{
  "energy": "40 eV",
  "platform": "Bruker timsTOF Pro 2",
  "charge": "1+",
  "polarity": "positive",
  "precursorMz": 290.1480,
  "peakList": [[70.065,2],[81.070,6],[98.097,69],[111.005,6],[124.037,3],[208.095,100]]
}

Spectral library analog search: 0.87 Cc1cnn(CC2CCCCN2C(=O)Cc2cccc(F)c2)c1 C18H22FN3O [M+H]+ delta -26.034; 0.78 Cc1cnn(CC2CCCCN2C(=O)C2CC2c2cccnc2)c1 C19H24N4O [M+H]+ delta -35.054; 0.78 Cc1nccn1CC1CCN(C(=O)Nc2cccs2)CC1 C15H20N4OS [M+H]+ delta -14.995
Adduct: [M+H]+
Candidate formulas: C15H22ClF2N (-0.6 ppm), C13H18F3N3O (+1.8 ppm), C11H23N5S2 (+4.3 ppm), C13H24ClN3S (+9.6 ppm), C10H22F3N3OS (-9.8 ppm); 20 CHNOPSFCl formulas within 10 ppm
Which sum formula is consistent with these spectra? C13H18F3N3O
Notes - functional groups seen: amide, piperidine, pyrazole, trifluoromethyl
Give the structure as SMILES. Cc1cnn(CC2CCCCN2C(=O)CC(F)(F)F)c1
